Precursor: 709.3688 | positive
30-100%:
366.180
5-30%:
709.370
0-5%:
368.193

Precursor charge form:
[2M+Na]+
Empirical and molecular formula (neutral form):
C19H25N3O3
Instrument:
Bruker timsTOF Pro 2
Collision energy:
20 eV
Collision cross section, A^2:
278.5
